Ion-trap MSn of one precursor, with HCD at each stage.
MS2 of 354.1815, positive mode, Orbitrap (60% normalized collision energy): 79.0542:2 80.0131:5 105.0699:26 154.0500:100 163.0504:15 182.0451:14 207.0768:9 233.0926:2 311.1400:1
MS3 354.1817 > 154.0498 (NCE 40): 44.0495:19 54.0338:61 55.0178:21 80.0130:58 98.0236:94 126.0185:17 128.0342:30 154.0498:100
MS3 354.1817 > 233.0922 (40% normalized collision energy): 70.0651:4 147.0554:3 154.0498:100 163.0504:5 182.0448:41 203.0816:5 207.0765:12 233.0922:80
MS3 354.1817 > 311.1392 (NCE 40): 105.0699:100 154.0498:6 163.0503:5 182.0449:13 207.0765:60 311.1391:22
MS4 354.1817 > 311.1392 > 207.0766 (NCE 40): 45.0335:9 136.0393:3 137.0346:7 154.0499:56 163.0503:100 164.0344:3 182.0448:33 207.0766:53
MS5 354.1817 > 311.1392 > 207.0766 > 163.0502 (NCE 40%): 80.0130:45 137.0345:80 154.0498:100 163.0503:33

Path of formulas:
C20H24N3O3+ -(C8H11N)-> C12H13N2O3+
C20H24N3O3+ -(C2H5N)-> C18H19N2O3+ -(C8H8)-> C10H11N2O3+ -(C2H4O)-> C8H7N2O2+
adduct: [M+H]+
formula: C20H23N3O3
smiles: O=C(c1ccc2c(n1)OCCO2)N1CCN(CCc2ccccc2)CC1
